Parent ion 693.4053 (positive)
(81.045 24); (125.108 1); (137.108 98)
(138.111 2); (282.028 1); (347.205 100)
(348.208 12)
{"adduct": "[2M+H]+", "neutral_mass": "346.1980", "formula": "C16H25F3N4O", "precursor_ion": "C32H51F6N8O2+", "rdbe": "5", "smiles": "CC(=O)N1CC(NCc2cnn(C(C)(C)C)c2)CCC1C(F)(F)F", "instrument": "Bruker timsTOF Pro 2", "collision_energy": "20/40/60 eV combined", "ccs": "250.6"}
